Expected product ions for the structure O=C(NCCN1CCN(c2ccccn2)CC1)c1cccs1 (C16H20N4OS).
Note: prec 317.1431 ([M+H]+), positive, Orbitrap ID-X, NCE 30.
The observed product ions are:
productMz <- c(154.0318, 121.0758, 317.1425, 164.1180, 147.0914, 110.9898, 299.1321)
ab <- c(100.0, 66.8, 19.5, 14.6, 6.2, 3.4, 2.4)
assignment <- c("C7H8NOS+", "C7H9N2+", "C16H21N4OS+", "C9H14N3+", "C9H11N2+", "C5H3OS+", "C16H19N4S+")
